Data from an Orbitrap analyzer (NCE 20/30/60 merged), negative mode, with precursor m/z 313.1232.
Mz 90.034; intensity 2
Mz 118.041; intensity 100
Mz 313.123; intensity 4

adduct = [M-H]-
neutral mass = 314.1314
formula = C15H18N6S
rdbe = 10
smiles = S=c1[nH]nc(Cn2nnc3ccccc32)n1C1CCCCC1
name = 5-(1H-1,2,3-benzotriazol-1-ylmethyl)-4-cyclohexyl-2,4-dihydro-3H-1,2,4-triazole-3-thione
